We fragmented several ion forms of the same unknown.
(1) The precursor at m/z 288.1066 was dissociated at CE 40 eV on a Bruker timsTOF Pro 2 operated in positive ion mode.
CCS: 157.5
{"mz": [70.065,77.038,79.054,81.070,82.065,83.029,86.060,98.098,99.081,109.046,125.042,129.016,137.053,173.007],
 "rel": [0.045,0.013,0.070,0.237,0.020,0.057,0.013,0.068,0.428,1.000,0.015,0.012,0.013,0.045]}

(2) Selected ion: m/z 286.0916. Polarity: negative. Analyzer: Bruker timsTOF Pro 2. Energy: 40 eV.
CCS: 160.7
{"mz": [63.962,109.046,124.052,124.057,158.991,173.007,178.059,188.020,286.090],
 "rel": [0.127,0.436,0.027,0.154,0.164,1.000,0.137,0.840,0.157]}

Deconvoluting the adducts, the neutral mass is 287.0993 from 288.1066 as [M+H]+, 287.0989 from 286.0916 as [M-H]-.
Which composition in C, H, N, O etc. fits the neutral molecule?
C13H18FNO3S
Which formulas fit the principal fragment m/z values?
from the [M+H]+ precursor, 109.046 C7H6F+, 99.081 C6H11O+, 98.098 C6H12N+, 81.070 C6H9+, 79.054 C6H7+
Compound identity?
4-fluoro-2-methyl-N-[1-(oxolan-2-yl)ethyl]benzene-1-sulfonamide
SMILES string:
c1(C)cc(F)ccc1S(=O)(=O)NC(C)C1CCCO1
